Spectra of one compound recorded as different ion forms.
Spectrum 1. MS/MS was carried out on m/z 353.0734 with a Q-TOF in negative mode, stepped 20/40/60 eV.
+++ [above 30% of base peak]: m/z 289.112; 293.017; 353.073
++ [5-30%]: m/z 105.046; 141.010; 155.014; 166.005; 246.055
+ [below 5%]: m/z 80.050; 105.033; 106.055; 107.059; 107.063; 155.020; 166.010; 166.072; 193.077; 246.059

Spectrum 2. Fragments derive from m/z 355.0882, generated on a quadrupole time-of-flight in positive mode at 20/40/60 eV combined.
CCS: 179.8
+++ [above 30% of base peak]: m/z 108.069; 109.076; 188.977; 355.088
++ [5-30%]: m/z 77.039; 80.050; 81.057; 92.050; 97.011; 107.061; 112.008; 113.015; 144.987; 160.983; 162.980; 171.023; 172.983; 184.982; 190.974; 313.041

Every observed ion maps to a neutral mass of 354.0807 from 353.0734 as [M-H]-, 354.0809 from 355.0882 as [M+H]+.
formula	C16H19ClN2O3S
fragments	from the [M+H]+ precursor, 188.977 C7H6ClO2S+; 160.983 C6H6ClOS+; 109.076 C6H9N2+; 108.069 C6H8N2+; 92.050 C6H6N+
smiles	CCCOc1cc(C)c(Cl)cc1S(=O)(=O)Nc1ncccc1C
